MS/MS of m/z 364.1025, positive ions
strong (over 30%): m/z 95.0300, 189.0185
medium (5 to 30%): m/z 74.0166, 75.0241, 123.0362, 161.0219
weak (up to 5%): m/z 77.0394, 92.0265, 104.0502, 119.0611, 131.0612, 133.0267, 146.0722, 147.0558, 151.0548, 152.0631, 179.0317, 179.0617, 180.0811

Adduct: [M+H]+
Neutral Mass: 363.0943
Candidate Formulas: C16H12F3N5O2 (+2.5 ppm), C18H18FNO4S (+3.2 ppm), C12H21Cl2F2N3O3 (+6.7 ppm); 109 CHNOPSFCl formulas within 10 ppm
Formula: C16H12F3N5O2
Precursor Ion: C16H13F3N5O2+
Fragments: 161.0219 C7H4F3O+
Smiles: Cc1ccc(-n2cnnn2)cc1NC(=O)c1ccc(OC(F)(F)F)cc1
Instrument: Bruker timsTOF Pro 2
Collision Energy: 60 eV
Ccs: 192.6
